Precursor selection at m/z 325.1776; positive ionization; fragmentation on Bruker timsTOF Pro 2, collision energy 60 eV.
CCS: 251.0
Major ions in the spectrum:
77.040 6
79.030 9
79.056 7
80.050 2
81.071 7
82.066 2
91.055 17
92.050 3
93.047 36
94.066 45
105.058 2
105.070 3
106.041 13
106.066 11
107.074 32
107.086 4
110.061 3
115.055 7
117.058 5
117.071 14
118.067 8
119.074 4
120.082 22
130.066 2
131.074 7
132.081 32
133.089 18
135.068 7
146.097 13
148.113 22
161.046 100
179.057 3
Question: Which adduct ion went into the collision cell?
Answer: [M+H]+
Question: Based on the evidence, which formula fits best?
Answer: C17H20N6O
Question: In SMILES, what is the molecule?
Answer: Cc1ccnc2nc(C(=O)N3CCCCC3c3cccn3C)nn12
